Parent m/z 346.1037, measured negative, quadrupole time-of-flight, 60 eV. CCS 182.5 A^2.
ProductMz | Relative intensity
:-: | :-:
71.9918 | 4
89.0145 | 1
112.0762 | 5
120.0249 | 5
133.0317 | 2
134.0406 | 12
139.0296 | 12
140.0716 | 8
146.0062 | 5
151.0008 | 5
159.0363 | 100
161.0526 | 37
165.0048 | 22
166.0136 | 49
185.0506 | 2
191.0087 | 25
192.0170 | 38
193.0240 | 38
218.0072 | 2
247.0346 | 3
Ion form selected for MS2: [M-H]-. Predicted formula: C17H18FN3O2S. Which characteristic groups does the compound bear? amide; lactam; benzene ring; thiazole; aryl fluoride. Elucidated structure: CC(C)N1CC(C(=O)Nc2scnc2-c2ccc(F)cc2)CC1=O.
